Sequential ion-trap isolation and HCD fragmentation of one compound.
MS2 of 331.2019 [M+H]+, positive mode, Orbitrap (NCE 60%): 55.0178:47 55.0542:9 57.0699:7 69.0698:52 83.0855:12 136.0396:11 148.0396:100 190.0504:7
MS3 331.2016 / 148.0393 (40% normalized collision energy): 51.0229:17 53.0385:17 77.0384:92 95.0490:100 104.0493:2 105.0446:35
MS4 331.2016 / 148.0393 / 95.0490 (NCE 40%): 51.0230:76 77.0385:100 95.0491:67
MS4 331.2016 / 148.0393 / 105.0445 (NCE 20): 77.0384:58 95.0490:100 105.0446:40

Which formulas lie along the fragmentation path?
C19H27N2O3+, minus C11H21NO gives C8H6NO2+
Deduce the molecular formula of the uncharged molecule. C19H26N2O3
Identify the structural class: Benzoxazoles / Benzoxazolones
Q: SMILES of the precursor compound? CC1CC(NC(=O)CCn2c(=O)oc3ccccc32)CC(C)(C)C1
